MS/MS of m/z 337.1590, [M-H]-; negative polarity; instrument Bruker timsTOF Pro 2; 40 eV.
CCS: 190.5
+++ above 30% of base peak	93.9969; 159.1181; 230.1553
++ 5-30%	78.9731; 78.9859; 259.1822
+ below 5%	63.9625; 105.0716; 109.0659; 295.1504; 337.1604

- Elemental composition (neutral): C17H26N2O3S
- Which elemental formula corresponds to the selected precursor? C17H25N2O3S-
- Groups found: amide, sulfonamide, benzene ring
- SMILES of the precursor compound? Cc1cccc(C2(CNC(=O)CCNS(C)(=O)=O)CCCC2)c1
